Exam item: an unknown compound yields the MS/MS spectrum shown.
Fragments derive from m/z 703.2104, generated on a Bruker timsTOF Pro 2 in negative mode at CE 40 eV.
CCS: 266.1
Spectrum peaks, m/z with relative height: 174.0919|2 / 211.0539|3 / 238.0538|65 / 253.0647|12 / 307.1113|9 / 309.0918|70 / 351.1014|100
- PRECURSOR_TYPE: [2M-H]-
- Predicted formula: C16H20N2O5S
- Which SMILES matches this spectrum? CC(=O)N1CCCc2cc(S(=O)(=O)NC3CC(C(=O)O)C3)ccc21
- Identify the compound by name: (1r,3r)-3-(1-acetyl-1,2,3,4-tetrahydroquinoline-6-sulfonamido)cyclobutane-1-carboxylic acid
